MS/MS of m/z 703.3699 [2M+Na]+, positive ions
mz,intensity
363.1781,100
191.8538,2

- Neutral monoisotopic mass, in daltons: 340.1899
- Neutral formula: C19H24N4O2
- Formula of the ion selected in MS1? C38H48N8NaO4+
- Which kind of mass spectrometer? Bruker timsTOF Pro 2
- Collision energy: 60 eV
- Collision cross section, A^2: 267.2
